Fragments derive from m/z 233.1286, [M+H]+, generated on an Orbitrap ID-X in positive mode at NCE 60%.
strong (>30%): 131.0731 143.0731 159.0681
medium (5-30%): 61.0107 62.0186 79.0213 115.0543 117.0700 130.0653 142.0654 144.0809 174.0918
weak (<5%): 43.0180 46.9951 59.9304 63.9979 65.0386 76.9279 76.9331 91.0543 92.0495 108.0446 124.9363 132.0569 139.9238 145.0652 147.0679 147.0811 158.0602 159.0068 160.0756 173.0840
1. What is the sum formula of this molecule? C13H16N2O2
2. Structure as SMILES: COc1ccc2[nH]cc(CCNC(C)=O)c2c1
3. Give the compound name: Melatonin
